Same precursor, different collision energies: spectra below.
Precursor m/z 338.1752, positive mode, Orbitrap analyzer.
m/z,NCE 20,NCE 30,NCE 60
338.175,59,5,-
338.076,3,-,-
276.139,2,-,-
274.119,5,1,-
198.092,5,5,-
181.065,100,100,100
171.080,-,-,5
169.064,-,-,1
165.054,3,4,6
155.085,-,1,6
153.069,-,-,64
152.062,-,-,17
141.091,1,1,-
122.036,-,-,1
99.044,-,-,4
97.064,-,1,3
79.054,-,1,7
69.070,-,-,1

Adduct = [M+H]+
Formula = C21H23NO3
Smiles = O=C(NC1CCC2OCCOC2C1)c1ccc(-c2ccccc2)cc1
